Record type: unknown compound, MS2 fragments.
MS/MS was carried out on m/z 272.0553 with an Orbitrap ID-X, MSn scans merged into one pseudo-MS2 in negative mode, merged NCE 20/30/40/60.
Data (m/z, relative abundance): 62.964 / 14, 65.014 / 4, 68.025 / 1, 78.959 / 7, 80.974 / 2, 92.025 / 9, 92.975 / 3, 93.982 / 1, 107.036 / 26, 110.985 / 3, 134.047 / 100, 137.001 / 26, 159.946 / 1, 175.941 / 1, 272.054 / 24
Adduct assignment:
[M-H]-
Neutral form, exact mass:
273.0627
Report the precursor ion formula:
C8H11N5O4P-
Major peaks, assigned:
137.001 C3H6O4P-, 134.047 C5H4N5-, 78.959 O3P-, 62.964 O2P-
Identify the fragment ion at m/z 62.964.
O2P-
Going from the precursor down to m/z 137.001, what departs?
C5H5N5
Notable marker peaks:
134.047 = deprotonated adenine; 78.959 = metaphosphate
Neutral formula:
C8H12N5O4P
Note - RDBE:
6
What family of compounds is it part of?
Purines and purine derivatives
Functional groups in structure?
imidazole; pyrimidine
Structure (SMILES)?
Nc1ncnc2c1ncn2CCOCP(=O)(O)O
Putative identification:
Adefovir
